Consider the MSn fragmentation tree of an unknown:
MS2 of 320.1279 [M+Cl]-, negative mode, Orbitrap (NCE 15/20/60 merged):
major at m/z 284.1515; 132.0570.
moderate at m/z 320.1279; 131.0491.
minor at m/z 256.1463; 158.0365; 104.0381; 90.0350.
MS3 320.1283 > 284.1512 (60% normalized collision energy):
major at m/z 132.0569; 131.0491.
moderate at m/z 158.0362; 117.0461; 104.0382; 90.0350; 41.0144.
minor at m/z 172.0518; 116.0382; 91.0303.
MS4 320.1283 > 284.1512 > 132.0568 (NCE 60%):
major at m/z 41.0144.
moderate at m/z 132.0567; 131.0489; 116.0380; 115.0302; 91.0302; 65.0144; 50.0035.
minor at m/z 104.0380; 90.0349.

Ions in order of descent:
C15H19ClN5O- -(ClH)-> C15H18N5O-
Identify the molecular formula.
C15H19N5O
Identity:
2-CYCLOHEXYL-N-[3-(1H-1,2,3,4-TETRAAZOL-1-YL)PHENYL]ACETAMIDE
Elucidated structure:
O=C(CC1CCCCC1)Nc1cccc(-n2cnnn2)c1
